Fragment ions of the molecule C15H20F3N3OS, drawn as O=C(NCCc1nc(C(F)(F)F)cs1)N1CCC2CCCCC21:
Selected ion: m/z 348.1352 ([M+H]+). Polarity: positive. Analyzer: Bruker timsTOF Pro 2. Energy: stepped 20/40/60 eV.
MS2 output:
[81.0704, 4.9] [109.1018, 24.5] [126.1284, 4.5] [152.1080, 100.0] [160.0033, 5.5] [180.0100, 4.4] [223.0155, 5.9] [348.1359, 57.3]
CCS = 176.7
